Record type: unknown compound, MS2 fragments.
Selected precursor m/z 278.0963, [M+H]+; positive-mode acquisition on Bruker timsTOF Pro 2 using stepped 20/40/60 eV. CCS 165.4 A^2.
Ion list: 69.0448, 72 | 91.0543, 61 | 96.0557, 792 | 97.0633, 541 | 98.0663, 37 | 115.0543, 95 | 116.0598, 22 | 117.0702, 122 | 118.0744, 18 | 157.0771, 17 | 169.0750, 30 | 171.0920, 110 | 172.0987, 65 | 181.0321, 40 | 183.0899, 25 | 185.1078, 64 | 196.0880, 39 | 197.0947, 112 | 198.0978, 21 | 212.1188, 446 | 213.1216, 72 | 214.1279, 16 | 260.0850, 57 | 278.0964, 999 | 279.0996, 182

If [M+H]+ is correct, the neutral compound is 278.0963 - 1.0073 = 277.0890 Da.
31 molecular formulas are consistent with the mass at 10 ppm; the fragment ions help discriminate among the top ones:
C13H15N3O2S +1.9 ppm, 88%
C10H16FN3O3S -2.2 ppm, 82%
C13H12FN3O3 +9.9 ppm, 73%
Fragment-based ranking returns C13H15N3O2S; error = +1.9 ppm, RDBE = 8.
Reading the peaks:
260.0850 C13H14N3OS+, loss of water (H2O)
181.0321 C9H9O2S+, loss of C4H7N3
117.0702 C9H9+, loss of C4H7N3O2S
115.0543 C9H7+, loss of C4H9N3O2S
96.0557 C4H6N3+, loss of C9H10O2S
91.0543 C7H7+, loss of C6H9N3O2S; benzyl/tropylium
69.0448 C3H5N2+, loss of C10H11NO2S
Annotated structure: N-(1-methyl-1H-pyrazol-3-yl)-2,3-dihydro-1H-indene-5-sulfonamide (C13H15N3O2S), c1cn(C)nc1NS(=O)(=O)c1ccc2c(c1)CCC2
